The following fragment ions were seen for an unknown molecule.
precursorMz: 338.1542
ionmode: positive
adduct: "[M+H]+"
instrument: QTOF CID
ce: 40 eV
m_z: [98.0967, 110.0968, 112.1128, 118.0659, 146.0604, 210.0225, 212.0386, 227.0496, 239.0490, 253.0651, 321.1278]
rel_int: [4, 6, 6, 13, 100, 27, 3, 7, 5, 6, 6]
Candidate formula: C16H23N3O3S. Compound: 7-{[2-(aminomethyl)-3-methylpiperidin-1-yl]sulfonyl}-1,2,3,4-tetrahydroisoquinolin-1-one. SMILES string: CC1CCCN(S(=O)(=O)c2ccc3c(c2)C(=O)NCC3)C1CN.
